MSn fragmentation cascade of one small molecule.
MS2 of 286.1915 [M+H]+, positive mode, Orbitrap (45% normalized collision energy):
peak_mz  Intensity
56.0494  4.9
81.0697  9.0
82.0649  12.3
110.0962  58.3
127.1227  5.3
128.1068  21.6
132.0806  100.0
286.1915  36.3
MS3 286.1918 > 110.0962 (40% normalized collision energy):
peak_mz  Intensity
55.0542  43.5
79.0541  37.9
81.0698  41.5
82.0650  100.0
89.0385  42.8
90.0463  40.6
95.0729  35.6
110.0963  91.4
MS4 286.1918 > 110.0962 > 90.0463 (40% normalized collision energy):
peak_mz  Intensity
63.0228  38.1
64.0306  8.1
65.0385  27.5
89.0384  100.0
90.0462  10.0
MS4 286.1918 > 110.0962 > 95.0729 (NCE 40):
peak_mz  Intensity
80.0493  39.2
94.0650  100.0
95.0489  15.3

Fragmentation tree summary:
C17H24N3O+ -(C10H12N2O)-> C7H12N+ -(H6N)-> C7H6+
C17H24N3O+ -(C10H12N2O)-> C7H12N+ -(CH3)-> C6H9N+
Formula	C17H23N3O
Smiles	N1CCC(C(=O)NC2CN3CCC2CC3)c2ccccc21
